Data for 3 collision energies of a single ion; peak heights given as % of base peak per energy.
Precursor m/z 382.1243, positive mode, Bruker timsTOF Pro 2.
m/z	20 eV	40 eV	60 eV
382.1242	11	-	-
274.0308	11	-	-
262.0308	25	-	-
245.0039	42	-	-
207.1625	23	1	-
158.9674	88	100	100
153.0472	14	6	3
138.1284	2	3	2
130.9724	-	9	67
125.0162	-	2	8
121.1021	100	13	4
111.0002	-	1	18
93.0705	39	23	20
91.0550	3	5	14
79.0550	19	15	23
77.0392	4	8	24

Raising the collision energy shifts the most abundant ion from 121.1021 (C9H13+) to 158.9674 (C6H4ClOS+).
adduct	[M+H]+
fragments	274.0308 C11H13ClNO3S+; 262.0308 C10H13ClNO3S+; 245.0039 C10H10ClO3S+; 207.1625 C13H21NO+; 158.9674 C6H4ClOS+; 130.9724 C5H4ClS+; 121.1021 C9H13+; 111.0002 C6H4Cl+
formula	C19H24ClNO3S
smiles	CC(C)(C(=O)N1CC2(CCC2)C1C1CC1)S(=O)(=O)c1ccc(Cl)cc1
